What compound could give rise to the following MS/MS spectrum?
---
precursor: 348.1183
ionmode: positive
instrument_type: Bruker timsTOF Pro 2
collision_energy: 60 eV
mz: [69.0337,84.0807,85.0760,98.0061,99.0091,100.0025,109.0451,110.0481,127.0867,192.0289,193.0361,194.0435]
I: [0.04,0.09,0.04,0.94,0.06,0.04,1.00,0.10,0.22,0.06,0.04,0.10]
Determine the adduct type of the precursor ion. [M+H]+
Enter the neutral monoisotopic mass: 347.1104
What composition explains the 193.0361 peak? C10H8FNS+
Lost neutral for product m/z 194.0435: C7H10N2O2
Identify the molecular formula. C17H18FN3O2S
What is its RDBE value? 10
Functional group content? amide, lactam, benzene ring, piperazine, thiazole, aryl fluoride
2D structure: CC1(C)C(=O)NCCN1C(=O)c1cnc(Cc2ccc(F)cc2)s1
